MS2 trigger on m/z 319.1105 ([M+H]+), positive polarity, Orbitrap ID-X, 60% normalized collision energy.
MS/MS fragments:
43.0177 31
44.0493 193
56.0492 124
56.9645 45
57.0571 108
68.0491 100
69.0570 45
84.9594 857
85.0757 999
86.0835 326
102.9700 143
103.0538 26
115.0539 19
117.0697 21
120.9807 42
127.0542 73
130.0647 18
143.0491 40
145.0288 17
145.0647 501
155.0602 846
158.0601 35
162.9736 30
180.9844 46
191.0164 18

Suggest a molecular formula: C16H18N2O3S
Give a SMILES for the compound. CC(=O)N1CCN(S(=O)(=O)c2cccc3ccccc23)CC1
